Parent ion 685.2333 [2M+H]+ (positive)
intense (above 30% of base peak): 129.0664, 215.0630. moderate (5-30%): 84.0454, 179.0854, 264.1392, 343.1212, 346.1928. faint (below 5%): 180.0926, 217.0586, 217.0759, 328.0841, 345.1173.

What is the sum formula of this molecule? C19H19ClN2O2
What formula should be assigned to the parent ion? C38H39Cl2N4O4+
Notes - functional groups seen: amide, lactam, benzene ring, aryl chloride
Structure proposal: O=C1CCC(C(=O)NC(Cc2ccc(Cl)cc2)c2ccccc2)N1
Which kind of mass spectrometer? Bruker timsTOF Pro 2
Which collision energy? 40 eV
CCS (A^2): 249.1
